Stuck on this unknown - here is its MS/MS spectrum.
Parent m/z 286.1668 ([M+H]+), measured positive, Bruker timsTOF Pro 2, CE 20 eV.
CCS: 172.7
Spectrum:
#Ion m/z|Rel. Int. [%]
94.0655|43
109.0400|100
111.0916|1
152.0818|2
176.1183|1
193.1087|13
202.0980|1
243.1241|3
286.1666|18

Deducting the [M+H]+ adduct from the precursor gives 286.1668 - 1.0073 = 285.1595 Da.
Even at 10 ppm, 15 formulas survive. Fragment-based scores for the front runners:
C15H19N5O +2.0 ppm, 100%
C12H20FN5O2 -2.0 ppm, 99%
C13H24N3O2P -3.8 ppm, 99%
Most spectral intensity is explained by C15H19N5O; it sits at +2.0 ppm with RDBE 9.
The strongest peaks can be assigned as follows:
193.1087 C9H13N4O+, loss of C6H7N
109.0400 C5H5N2O+, loss of C10H15N3
94.0655 C6H8N+, loss of C9H12N4O
Substructures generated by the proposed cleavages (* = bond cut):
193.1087 *N1CCN(C(=O)c2cnn(C)c2)CC1
109.0400 *C(=O)c1cnn(C)c1
94.0655 *Cc1cccnc1
Identified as 1-(1-methyl-1H-pyrazole-4-carbonyl)-4-[(pyridin-3-yl)methyl]piperazine (C15H19N5O); SMILES: Cn1cc(C(=O)N2CCN(Cc3cccnc3)CC2)cn1
